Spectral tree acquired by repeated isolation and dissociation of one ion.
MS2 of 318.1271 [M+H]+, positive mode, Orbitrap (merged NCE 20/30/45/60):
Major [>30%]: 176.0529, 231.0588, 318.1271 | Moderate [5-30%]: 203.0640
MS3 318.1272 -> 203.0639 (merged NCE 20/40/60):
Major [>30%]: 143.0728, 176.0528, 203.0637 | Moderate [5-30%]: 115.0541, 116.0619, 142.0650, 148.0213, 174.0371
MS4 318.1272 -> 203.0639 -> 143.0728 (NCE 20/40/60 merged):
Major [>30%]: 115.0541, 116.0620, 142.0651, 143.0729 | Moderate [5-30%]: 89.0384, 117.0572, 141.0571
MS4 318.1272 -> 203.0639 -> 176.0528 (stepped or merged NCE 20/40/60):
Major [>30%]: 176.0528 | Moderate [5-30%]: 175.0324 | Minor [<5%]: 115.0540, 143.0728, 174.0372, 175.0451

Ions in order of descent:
C16H20N3O2S+ -(C5H9NO2)-> C11H11N2S+ -(CHN)-> C10H10NS+
1. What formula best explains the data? C16H19N3O2S
2. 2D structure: C(=O)(c1cc2c3c(sc2nc1N)CCCC3)N1CCOCC1
